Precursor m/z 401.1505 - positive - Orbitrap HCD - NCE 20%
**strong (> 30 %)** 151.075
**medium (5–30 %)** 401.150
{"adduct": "[M+Na]+", "candidate_formulas": "C19H26N2O4S (-0.1 ppm), C18H28ClFO5 (+0.9 ppm), C14H29F3N2O2S2 (-2.6 ppm); 54 CHNOPSFCl formulas within 5 ppm", "formula": "C19H26N2O4S", "smiles": "O=S1(=O)CCC(NC(=O)COc2cccc3c2ccn3CCC(C)C)C1", "name": "EiM08-38392"}
